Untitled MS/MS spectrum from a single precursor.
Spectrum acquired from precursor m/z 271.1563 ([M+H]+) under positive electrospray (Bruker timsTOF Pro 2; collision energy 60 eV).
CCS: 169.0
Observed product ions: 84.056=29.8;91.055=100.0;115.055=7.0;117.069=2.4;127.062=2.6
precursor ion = C15H19N4O+
formula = C15H18N4O
rdbe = 9
groups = amide; benzene ring
smiles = Cn1nncc1C(=O)NC(c1ccccc1)C1CCC1
name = N-[cyclobutyl(phenyl)methyl]-1-methyl-1H-1,2,3-triazole-5-carboxamide
